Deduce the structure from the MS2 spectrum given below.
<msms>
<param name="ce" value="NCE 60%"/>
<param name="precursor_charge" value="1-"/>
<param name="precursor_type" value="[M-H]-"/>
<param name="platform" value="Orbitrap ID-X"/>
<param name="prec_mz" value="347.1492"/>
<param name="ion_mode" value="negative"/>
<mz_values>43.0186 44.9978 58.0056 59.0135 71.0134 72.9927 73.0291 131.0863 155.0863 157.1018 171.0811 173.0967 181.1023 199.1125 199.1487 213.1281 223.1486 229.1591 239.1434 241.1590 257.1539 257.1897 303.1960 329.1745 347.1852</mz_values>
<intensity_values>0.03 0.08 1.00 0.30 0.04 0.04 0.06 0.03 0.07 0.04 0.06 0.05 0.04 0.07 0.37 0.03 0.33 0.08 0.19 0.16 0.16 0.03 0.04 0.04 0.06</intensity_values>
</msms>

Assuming [M-H]-, subtracting the adduct gives 347.1492 + 1.0073 = 348.1565 Da for the neutral.
With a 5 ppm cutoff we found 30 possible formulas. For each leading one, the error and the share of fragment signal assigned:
C11H27F2N4O2PS +1.3 ppm, 96%
C20H25FO2S +1.6 ppm, 95%
C19H24O6 -2.3 ppm, 97%
C10H26FN4O6P -2.7 ppm, 96%
C10H23F3N6O2S +2.7 ppm, 94%
Coverage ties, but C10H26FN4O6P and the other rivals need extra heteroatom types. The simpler C19H24O6 is right (-2.3 ppm; RDBE 8).
Major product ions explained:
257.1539 C17H21O2-, loss of C2H2O4
241.1590 C17H21O-, loss of C2H2O5
239.1434 C17H19O-, loss of C2H4O5
223.1486 C17H19-, loss of C2H4O6
199.1487 C15H19-, loss of C4H4O6
59.0135 C2H3O2-, loss of C17H20O4; acetate or sugar cross-ring ion
58.0056 C2H2O2-, loss of C17H21O4
Identification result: Gibberellin A54 (C19H24O6) with SMILES C=C1CC23CC1CCC2C12OC(=O)C(C)(C(O)CC1O)C2C3C(=O)O.
Can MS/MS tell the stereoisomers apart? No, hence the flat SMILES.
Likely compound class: Prenol lipids / Diterpenoids
